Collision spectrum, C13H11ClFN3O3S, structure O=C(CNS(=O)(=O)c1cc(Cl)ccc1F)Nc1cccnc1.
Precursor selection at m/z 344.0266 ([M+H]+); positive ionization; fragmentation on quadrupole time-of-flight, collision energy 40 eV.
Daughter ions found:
MAJOR (>30%): [95.061 121.040 192.953 [C6H3ClFO2S+]]
MODERATE (5-30%): [94.053 [C5H6N2+] 105.045 107.061 128.991 [C6H3ClF+] 156.997 221.980 [C7H6ClFNO2S+]]
MINOR (<5%): [78.035 144.986 150.067 176.958 [C6H3ClFOS+] 344.027 [C13H12ClFN3O3S+]]
